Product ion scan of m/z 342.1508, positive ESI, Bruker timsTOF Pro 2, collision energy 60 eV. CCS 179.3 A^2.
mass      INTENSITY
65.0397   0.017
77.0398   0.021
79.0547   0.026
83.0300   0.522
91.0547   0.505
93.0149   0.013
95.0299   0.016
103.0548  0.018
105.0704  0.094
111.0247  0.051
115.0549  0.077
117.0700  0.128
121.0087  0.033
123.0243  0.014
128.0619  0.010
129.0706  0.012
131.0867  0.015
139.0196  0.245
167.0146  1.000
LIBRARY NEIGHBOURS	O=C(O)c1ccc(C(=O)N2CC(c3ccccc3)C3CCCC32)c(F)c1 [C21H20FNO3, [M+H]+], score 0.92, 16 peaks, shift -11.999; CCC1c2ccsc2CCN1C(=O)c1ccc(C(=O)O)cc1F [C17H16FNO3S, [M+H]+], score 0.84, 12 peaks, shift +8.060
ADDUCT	[M+H]+
FORMULA	C20H20FNO3
SMILES	CC1(c2ccccc2)CCCN(C(=O)c2ccc(C(=O)O)cc2F)C1
